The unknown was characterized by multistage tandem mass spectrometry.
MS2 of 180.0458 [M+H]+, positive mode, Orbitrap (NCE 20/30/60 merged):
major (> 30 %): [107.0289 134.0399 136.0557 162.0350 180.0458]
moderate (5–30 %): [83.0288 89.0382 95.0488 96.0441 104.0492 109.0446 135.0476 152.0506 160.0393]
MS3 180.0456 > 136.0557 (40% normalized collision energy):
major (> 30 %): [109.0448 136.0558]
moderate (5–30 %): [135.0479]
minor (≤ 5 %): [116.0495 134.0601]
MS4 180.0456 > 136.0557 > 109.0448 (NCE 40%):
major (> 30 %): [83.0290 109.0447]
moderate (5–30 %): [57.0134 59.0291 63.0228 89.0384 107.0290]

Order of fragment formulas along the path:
C9H7FNO2+ -(CO2)-> C8H7FN+ -(CHN)-> C7H6F+
FORMULA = C9H6FNO2
SMILES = O=C(O)c1c[nH]c2cccc(F)c12
NAME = 4-FLUORO-1H-INDOLE-3-CARBOXYLIC ACID
